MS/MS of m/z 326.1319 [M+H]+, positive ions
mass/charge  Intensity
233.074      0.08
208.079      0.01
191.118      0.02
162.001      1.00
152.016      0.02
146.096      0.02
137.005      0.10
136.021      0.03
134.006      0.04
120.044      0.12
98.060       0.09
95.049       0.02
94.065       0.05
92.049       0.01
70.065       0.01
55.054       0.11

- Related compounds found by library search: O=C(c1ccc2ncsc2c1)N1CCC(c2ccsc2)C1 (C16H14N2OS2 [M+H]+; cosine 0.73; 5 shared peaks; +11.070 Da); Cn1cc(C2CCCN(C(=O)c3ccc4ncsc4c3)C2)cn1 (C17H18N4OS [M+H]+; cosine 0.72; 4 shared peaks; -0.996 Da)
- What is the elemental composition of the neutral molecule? C18H19N3OS
- Peak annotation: 233.074 C12H13N2OS+; 162.001 C8H4NOS+; 120.044 C7H6NO+; 98.060 C5H8NO+; 55.054 C4H7+
- Write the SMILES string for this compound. c1cccc(NC(=S)Nc2ccc(C(=O)N3CCCC3)cc2)c1
- Instrument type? Orbitrap ID-X
- CE: 60% (normalized)
